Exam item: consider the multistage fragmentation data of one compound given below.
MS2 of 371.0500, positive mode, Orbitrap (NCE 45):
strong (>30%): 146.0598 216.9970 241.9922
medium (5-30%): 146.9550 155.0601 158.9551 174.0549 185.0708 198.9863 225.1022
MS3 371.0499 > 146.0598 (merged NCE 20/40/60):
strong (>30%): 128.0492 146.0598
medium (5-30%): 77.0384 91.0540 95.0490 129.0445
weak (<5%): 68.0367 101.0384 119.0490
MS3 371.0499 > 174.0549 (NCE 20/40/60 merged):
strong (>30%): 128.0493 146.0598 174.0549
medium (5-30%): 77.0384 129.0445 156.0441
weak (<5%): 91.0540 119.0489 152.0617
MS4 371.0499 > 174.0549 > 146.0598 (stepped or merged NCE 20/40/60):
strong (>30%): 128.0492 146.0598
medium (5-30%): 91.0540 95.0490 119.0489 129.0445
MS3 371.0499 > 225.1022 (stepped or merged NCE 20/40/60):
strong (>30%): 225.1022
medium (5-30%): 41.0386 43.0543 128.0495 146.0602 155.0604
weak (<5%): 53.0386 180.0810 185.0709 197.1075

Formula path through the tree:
C17H16BrN4O+ -(C3H3BrN2)-> C14H13N2O+
- Name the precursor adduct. [M+H]+
- Neutral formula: C17H15BrN4O
- Candidate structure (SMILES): O=C(c1ccc2ccccc2n1)N1CC(Cn2cc(Br)cn2)C1
